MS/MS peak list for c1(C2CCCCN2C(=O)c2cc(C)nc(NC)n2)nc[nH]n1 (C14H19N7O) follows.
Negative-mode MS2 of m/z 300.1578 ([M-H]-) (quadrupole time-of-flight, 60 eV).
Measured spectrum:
ions = [(81.034, 40, "C5H5O-"), (81.046, 16, "C4H5N2-"), (82.043, 7, "C3H4N3-"), (91.031, 14, "C5H3N2-"), (92.024, 5, "C4H2N3-"), (94.042, 8, "C4H4N3-"), (106.041, 7, "C5H4N3-"), (107.049, 95), (108.057, 9, "C5H6N3-"), (118.042, 100, "C6H4N3-"), (119.050, 8), (120.058, 11, "C6H6N3-"), (122.073, 9, "C6H8N3-"), (124.053, 5), (132.057, 22, "C7H6N3-"), (133.026, 9), (134.073, 51, "C7H8N3-"), (148.049, 7), (173.044, 3), (177.079, 18, "C8H9N4O-")]
